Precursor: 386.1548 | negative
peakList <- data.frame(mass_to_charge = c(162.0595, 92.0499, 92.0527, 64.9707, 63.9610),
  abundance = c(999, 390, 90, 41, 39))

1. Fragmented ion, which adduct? [M-H]-
2. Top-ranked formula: C20H25N3O3S
3. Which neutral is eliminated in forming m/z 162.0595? C14H12N2O
4. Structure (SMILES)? O=C(NCCc1ccccn1)c1cccc(S(=O)(=O)N2CCCCCC2)c1
5. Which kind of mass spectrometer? Bruker timsTOF Pro 2
6. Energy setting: 40 eV
7. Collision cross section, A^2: 193.3
